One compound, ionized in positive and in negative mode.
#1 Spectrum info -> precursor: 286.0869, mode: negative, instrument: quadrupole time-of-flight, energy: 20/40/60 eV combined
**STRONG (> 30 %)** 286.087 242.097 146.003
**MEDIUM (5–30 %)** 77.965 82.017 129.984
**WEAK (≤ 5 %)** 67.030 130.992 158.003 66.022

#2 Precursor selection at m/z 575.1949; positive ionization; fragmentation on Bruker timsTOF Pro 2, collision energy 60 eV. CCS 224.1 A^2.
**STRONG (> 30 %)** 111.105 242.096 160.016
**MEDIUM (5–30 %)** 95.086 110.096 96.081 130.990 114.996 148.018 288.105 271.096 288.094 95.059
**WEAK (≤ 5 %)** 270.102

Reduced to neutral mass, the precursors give 287.0942 from 286.0869 as [M-H]-; 287.0938 from 575.1949 as [2M+H]+.
formula: C11H17N3O4S
fragments: from the [M-H]- precursor, 242.097 C10H16N3O2S-, 146.003 C3H4N3O2S-, 129.984 C3H2N2O2S-, 77.965 NO2S-, 67.030 C3H3N2-
smiles: CC(C)C1(C(=O)O)CCN(S(=O)(=O)c2c[nH]cn2)C1
